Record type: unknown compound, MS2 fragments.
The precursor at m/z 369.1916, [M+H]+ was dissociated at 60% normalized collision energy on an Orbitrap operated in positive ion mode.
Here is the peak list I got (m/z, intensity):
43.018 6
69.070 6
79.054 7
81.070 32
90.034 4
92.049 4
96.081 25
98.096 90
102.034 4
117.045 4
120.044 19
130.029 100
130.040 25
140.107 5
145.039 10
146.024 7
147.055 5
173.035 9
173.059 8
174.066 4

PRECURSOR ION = C20H25N4O3+
FRAGMENTS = 173.035 C9H5N2O2+; 145.039 C8H5N2O+; 130.040 C7H4N3+; 130.029 C8H4NO+; 120.044 C7H6NO+; 98.096 C6H12N+; 96.081 C6H10N+; 81.070 C6H9+
FORMULA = C20H24N4O3
RDBE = 11
GROUPS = amide, benzene ring
SMILES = CC(=O)NC(c1nc(-c2ccc(C(=O)NC3CC3)cc2)no1)C1CCCC1
NAME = 4-{5-[cyclopentyl(acetamido)methyl]-1,2,4-oxadiazol-3-yl}-N-cyclopropylbenzamide
